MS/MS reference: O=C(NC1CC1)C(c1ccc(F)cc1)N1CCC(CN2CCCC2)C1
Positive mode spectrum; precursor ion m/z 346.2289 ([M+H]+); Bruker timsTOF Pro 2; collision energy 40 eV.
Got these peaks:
84.082	100	C5H10N+
109.045	8	C7H6F+
121.045	18	C8H6F+
124.113	14	C8H14N+
127.055	4
146.053	2	C10H7F+
147.061	23	C10H8F+
155.155	10	C9H19N2+
164.087	44	C10H11FN+
190.104	4	C12H13FN+
192.119	4	C12H15FN+
275.157	4	C16H20FN2O+
346.230	4	C20H29FN3O+
